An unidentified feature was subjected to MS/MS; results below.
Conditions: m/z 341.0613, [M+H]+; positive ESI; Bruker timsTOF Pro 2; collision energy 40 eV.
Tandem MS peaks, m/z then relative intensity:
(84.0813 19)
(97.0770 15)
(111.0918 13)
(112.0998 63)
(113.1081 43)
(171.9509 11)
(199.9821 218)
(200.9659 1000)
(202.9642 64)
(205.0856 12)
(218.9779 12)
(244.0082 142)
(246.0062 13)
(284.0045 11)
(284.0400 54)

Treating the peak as [M+H]+ leaves a neutral of 341.0613 - 1.0073 = 340.0540 Da.
Elemental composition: C13H17BrN4O2, +1.6 ppm, RDBE 7.
Assigned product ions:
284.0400 C11H15BrN3O+, loss of C2H3NO
244.0082 C8H11BrN3O+, loss of C5H7NO
200.9659 C6H6BrN2O+, loss of C7H12N2O
199.9821 C6H7BrN3+, loss of C7H11NO2
113.1081 C6H13N2+, loss of C7H5BrN2O2
112.0998 C6H12N2+, loss of C7H6BrN2O2
Rough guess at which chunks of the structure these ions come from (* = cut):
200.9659 *C(=O)c1[nH]nc(CC)c1Br
Structure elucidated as CCc1n[nH]c(C(=O)N2CCN(C3CC3)C(=O)C2)c1Br; its formula is C13H17BrN4O2.
